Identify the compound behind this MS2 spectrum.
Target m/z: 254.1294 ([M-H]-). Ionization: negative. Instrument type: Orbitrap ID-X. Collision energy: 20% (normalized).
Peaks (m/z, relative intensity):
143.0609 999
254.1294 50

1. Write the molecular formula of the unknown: C15H17N3O
2. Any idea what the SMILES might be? O=C(Nc1cnc2ccccc2c1)NC1CCCC1
